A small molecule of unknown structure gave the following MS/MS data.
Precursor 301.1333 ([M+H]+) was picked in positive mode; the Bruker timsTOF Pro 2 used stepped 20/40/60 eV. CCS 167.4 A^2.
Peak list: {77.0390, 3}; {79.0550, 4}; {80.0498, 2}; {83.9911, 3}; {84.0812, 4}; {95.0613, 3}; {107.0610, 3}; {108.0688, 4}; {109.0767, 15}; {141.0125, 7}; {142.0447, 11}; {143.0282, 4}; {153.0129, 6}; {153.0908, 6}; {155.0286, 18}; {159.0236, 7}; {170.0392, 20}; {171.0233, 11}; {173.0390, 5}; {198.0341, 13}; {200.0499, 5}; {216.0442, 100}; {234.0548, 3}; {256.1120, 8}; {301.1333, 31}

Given [M+H]+, one obtains M = 301.1333 - 1.0073 = 300.1260 Da.
We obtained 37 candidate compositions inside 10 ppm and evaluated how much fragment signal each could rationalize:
C12H20N4O3S +1.4 ppm, 99%
C11H22ClFN2O4 +2.7 ppm, 83%
C10H22FN2O5P +3.3 ppm, 83%
C13H13FN8 +4.3 ppm, 74%
C9H18F2N4O5 +5.0 ppm, 80%
A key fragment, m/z 83.9911, matches C3H2NS+ derived from C12H20N4O3S and has no counterpart in C11H22ClFN2O4.
Since C12H20N4O3S explains more fragment intensity than any rival, it was chosen (+1.4 ppm, RDBE 5).
Main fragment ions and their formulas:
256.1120 C11H18N3O2S+, loss of formamide (or NH3 + CO) (CH3NO)
216.0442 C7H10N3O3S+, loss of C5H11N
198.0341 C7H8N3O2S+, loss of C5H13NO
171.0233 C6H7N2O2S+, loss of C6H14N2O
170.0392 C6H8N3OS+, loss of C6H13NO2
155.0286 C6H7N2OS+, loss of C6H14N2O2
109.0767 C6H9N2+, loss of C6H12N2O3S
The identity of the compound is C(C(N)=O)n1nc(C)c(S(=O)(=O)N(CC)C2CC2)c1C, formula C12H20N4O3S.
